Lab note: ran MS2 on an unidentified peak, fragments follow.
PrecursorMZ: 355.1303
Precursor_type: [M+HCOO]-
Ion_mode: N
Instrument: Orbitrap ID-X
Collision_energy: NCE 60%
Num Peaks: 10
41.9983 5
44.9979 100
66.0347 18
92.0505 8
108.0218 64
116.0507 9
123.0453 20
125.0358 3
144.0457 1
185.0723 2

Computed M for [M+HCOO]-: 355.1303 - 44.9982 = 310.1321
5 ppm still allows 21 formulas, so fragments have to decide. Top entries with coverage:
C11H18N8OS -1.1 ppm, 100%
C18H18N2O3 +1.1 ppm, 100%
C16H20F2N2S +1.8 ppm, 100%
Candidate C18H18N2O3 preferred (+1.1 ppm, RDBE 11); candidates such as C11H18N8OS achieve the same coverage only with more heteroatom kinds.
Taking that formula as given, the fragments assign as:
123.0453 C7H7O2-, loss of C12H12N2O3
108.0218 C6H4O2-, loss of C13H15N2O3
92.0505 C6H6N-, loss of C13H13NO5
66.0347 C4H4N-, loss of C15H15NO5
41.9983 CNO-, loss of C18H19NO4; cyanate
The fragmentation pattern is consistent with COc1ccccc1OCC#CCNC(=O)Nc1ccccc1, formula C18H18N2O3.
